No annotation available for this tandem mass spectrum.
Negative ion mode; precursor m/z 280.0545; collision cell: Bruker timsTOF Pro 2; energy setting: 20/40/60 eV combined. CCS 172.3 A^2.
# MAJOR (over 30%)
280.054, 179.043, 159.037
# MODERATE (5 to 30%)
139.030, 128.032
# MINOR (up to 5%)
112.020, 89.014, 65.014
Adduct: [M-H]-
Formula: C12H9F2N3O3
Smiles: O=C(O)CNC(=O)c1ccn(-c2c(F)cccc2F)n1
Name: 2-{[1-(2,6-difluorophenyl)-1H-pyrazol-3-yl]formamido}acetic acid
